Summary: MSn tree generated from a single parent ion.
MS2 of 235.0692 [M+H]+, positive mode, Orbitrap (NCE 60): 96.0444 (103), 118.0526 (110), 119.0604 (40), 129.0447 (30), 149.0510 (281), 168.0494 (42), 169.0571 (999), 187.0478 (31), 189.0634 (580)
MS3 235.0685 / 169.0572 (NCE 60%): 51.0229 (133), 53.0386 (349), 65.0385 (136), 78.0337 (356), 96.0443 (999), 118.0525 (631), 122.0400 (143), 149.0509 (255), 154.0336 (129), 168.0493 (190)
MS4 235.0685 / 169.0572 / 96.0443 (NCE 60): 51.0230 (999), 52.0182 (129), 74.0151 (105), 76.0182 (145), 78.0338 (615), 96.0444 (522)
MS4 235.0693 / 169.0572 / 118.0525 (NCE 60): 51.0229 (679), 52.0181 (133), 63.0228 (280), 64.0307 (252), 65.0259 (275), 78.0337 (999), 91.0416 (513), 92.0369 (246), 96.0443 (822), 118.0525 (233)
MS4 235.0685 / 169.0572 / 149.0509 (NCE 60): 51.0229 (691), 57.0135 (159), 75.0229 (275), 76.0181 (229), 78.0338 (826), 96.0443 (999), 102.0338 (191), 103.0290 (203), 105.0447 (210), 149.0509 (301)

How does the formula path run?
C9H10F3N2O2+, minus CH3FO2 gives C8H7F2N2+, minus CHF2 gives C7H6N2+
C9H10F3N2O2+, minus CH3FO2 gives C8H7F2N2+, minus FH gives C8H6FN2+
Formula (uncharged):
C9H9F3N2O2
Inferred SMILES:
O=C(O)C1CCCn2cc(C(F)(F)F)nc21
